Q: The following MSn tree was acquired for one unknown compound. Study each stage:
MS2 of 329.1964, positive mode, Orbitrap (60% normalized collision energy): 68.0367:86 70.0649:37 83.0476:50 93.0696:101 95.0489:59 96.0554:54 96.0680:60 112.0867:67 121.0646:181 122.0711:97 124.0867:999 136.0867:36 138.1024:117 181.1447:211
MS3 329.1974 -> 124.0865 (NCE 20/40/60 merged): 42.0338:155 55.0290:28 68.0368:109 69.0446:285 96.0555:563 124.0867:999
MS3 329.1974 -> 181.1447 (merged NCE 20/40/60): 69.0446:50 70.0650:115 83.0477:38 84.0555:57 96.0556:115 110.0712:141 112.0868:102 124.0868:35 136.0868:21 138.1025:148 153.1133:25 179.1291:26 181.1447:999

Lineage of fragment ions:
C18H25N4O2+ -(C12H15NO2)-> C6H10N3+
C18H25N4O2+ -(C9H8O2)-> C9H17N4+
Adduct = [M+H]+
Formula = C18H24N4O2
Smiles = CCn1ccnc1N1CCN(C(=O)C(C)Oc2ccccc2)CC1
